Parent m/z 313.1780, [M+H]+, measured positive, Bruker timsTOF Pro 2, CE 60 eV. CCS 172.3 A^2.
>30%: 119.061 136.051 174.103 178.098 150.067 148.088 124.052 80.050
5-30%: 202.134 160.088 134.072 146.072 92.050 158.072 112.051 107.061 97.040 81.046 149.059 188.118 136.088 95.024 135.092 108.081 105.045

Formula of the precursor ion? C16H21N6O+. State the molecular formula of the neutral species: C16H20N6O. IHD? 10. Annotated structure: O=c1[nH]ccnc1N1CCCC(Nc2ccnc(C3CC3)n2)C1.
